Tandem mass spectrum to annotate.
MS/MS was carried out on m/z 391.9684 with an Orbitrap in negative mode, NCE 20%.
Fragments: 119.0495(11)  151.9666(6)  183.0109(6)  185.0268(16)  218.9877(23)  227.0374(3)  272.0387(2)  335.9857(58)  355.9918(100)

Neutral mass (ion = [M+Cl]-): 391.9684 - 34.9694 = 356.9990 Da.
Accurate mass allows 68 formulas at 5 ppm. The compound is C12H14Cl2FNO4S (-4.1 ppm, 5 rings plus double bonds).
Candidate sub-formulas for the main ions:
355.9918 C12H13Cl2FNO4S-, loss of hydrogen chloride (ClH)
335.9857 C12H12Cl2NO4S-, loss of ClFH2
185.0268 C8H9O3S-, loss of C4H5Cl3FNO
151.9666 C4H4Cl2NO-, loss of C8H10ClFO3S
Q: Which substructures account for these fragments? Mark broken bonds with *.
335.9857 *CC(NC(=O)C(Cl)Cl)C(O)c1ccc(S(C)(=O)=O)cc1
185.0268 *C(O)c1ccc(S(C)(=O)=O)cc1
151.9666 *CC(*)NC(=O)C(Cl)Cl
Compound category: Benzene and substituted derivatives / Benzenesulfonyl compounds
Final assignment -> Florfenicol, C12H14Cl2FNO4S, CS(=O)(=O)c1ccc(C(O)C(CF)NC(=O)C(Cl)Cl)cc1
